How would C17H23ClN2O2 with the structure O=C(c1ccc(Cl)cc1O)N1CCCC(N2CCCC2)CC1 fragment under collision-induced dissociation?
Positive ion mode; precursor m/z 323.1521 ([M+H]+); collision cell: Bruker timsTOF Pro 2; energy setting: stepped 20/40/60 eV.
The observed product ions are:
98.097 : 100% C6H12N+,
99.001 : 5% C5H4Cl+,
126.996 : 5% C6H4ClO+,
154.990 : 28% C7H4ClO2+,
169.171 : 29% C10H21N2+,
252.079 : 8% C13H15ClNO2+,
323.153 : 58% C17H24ClN2O2+
CCS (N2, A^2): 172.2
